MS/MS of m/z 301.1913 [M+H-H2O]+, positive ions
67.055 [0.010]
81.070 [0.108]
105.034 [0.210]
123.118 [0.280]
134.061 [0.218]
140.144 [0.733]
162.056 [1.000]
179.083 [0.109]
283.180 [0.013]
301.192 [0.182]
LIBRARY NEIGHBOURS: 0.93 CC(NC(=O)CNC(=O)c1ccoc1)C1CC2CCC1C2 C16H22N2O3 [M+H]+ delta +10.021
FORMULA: C18H26N2O3
GROUPS: amide; alcohol; benzene ring
SMILES: CC(O)(CNC(=O)CNC(=O)c1ccccc1)C1CCCCC1
INSTRUMENT: Bruker timsTOF Pro 2
COLLISION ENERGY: 20 eV
CCS: 177.1
